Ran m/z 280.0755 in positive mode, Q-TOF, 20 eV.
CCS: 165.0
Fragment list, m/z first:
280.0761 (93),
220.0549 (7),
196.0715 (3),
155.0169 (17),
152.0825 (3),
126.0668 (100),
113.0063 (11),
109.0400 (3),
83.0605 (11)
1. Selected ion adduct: [M+H]+
2. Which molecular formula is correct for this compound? C12H13N3O3S
3. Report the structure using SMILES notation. Cn1nccc1C(=O)NC(CC(=O)O)c1cccs1
